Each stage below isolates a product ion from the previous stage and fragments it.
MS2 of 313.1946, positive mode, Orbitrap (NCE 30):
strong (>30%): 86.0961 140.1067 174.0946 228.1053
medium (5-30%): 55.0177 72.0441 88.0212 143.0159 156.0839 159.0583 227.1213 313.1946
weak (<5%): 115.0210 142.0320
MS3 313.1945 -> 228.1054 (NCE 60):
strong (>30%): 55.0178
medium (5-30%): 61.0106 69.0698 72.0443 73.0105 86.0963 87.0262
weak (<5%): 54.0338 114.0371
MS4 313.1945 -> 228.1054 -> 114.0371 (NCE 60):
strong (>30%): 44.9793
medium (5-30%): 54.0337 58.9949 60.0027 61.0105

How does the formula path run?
C16H29N2O2S+ -(C5H11N)-> C11H18NO2S+ -(C6H10O2)-> C5H8NS+
So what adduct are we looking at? [M+H]+
Molecular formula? C16H28N2O2S
Deduced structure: O=C(CCSCCC(=O)NC1CCCC1)NC1CCCC1
